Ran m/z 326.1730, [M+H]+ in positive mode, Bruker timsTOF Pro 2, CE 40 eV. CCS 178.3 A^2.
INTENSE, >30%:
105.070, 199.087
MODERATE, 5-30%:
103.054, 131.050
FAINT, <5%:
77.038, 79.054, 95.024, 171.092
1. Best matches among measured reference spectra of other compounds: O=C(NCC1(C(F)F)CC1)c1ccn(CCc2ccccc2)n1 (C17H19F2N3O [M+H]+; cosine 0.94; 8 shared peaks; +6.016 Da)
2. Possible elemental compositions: C14H28ClNO5 (+0.4 ppm), C16H19N7O (+1.9 ppm), C14H29FNO2PS (+5.1 ppm), C11H25FN5O3P (-6.7 ppm); 33 CHNOPSFCl formulas within 10 ppm
3. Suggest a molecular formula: C16H19N7O
4. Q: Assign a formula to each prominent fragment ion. 199.087 C12H11N2O+, 105.070 C8H9+, 103.054 C8H7+, 95.024 C4H3N2O+, 79.054 C6H7+
5. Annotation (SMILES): c1ccccc1CCn1ccc(C(=O)NC(C)c2nnnn2C)n1
